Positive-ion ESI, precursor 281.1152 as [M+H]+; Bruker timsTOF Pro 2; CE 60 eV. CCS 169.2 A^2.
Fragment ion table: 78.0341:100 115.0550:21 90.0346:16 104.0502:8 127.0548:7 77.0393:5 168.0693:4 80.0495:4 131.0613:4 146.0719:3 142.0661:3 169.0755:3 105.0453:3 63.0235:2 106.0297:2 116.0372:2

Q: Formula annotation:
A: C14H12N6O
Q: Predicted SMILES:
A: Cc1nnnn1-c1cccc(NC(=O)c2ccccn2)c1
